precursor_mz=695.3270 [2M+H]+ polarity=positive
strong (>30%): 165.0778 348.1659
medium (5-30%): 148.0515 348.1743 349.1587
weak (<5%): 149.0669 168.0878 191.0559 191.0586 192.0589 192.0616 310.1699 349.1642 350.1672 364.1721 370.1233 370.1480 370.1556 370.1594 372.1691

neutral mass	347.1594
formula	C16H21N5O4
smiles	O=C(NCc1nc(-c2ccco2)n[nH]1)NC1CC(O)C12CCOCC2
instrument	Bruker timsTOF Pro 2
collision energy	stepped 20/40/60 eV
ccs	249.3
